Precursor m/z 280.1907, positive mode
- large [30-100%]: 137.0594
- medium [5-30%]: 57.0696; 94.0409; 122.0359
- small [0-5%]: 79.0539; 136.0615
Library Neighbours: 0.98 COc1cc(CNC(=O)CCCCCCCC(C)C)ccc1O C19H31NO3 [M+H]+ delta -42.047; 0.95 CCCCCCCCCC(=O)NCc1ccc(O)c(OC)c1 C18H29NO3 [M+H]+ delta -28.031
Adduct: [M+H]+
Candidate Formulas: C16H25NO3 (-0.1 ppm), C14H27F2NS (+0.7 ppm), C10H26N5O2P (+3.6 ppm), C13H26FNO4 (-4.2 ppm); 6 CHNOPSFCl formulas within 5 ppm
Formula: C16H25NO3
Rdbe: 5
Smiles: CCCCCCCC(=O)NCc1ccc(O)c(OC)c1
Name: N-vanillyloctanamide
Instrument: Orbitrap ID-X
Collision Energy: 60% (normalized)
